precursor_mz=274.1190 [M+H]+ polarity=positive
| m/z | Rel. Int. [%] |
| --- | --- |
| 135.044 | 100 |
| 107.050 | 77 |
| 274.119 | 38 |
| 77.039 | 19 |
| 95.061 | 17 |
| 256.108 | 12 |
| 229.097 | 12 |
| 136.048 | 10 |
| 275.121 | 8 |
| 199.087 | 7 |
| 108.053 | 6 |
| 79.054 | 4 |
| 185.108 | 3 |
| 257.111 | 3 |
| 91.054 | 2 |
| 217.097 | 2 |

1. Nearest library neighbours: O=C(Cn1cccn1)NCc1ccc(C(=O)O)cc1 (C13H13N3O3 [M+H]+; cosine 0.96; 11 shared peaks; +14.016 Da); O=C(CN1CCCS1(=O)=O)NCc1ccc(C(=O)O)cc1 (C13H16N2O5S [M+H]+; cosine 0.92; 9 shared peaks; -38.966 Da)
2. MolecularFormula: C14H15N3O3
3. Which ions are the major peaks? 256.108 C14H14N3O2+; 135.044 C8H7O2+; 107.050 C7H7O+; 95.061 C5H7N2+; 77.039 C6H5+
4. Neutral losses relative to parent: H2O (water) to 256.108
5. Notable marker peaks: 91.054 = benzyl/tropylium, 77.039 = phenyl
6. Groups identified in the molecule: carboxylic acid, amide, benzene ring, pyrazole
7. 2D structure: Cc1cnn(CC(=O)NCc2ccc(C(=O)O)cc2)c1
8. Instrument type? Bruker timsTOF Pro 2
9. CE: stepped 20/40/60 eV
10. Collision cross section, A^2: 170.4
